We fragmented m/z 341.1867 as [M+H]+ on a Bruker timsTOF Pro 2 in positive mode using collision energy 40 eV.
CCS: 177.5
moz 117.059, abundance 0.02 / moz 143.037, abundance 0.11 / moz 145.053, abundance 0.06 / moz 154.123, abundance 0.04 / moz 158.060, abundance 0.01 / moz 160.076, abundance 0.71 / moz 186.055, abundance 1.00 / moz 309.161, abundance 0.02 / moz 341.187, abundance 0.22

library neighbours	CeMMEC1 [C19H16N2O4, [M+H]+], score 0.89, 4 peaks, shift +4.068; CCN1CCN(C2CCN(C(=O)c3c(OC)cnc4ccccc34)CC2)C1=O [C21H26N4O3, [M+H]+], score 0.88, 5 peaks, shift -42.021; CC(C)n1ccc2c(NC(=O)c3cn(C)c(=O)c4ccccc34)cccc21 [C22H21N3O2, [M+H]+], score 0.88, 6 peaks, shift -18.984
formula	C20H24N2O3
fragments	186.055 C11H8NO2+, 160.076 C10H10NO+, 154.123 C9H16NO+, 145.053 C9H7NO+, 143.037 C9H5NO+
name	8-(3-methoxyquinoline-4-carbonyl)-2-oxa-8-azaspiro[5.5]undecane
smiles	COc1cnc2ccccc2c1C(=O)N1CCCC2(CCCOC2)C1
